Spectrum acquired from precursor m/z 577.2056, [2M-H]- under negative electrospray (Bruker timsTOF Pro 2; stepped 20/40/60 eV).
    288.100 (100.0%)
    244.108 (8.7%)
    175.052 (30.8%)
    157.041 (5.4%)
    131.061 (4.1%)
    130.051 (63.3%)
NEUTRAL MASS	289.1063
FORMULA	C14H15N3O4
GROUPS	carboxylic acid; amide; pyridine; morpholine; pyrazole
SMILES	O=C(O)C1COCCN1C(=O)Cc1cnn2ccccc12
